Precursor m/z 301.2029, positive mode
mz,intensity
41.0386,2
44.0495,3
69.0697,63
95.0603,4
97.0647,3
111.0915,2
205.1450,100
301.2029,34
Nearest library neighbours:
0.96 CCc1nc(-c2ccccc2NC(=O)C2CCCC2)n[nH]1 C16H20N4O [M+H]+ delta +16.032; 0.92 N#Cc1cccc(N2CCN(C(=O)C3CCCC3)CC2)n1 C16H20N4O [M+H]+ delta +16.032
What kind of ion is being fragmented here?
[M+H]+
Formula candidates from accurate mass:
C9H26ClFN8 (+1.1 ppm), C17H24N4O (+2.0 ppm), C17H32S2 (+3.6 ppm), C16H29ClN2O (-4.1 ppm); 6 CHNOPSFCl formulas within 5 ppm
Formula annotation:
C17H24N4O
Ion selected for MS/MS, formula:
C17H25N4O+
Assigned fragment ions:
205.1450 C11H17N4+; 97.0647 C6H9O+; 95.0603 C5H7N2+; 69.0697 C5H9+; 44.0495 C2H6N+
What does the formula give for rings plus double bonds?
8
SMILES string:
Cc1cc(N2CC3CN(C(=O)C4CCCC4)CC3C2)ncn1
Instrument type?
Orbitrap ID-X
CE:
NCE 45
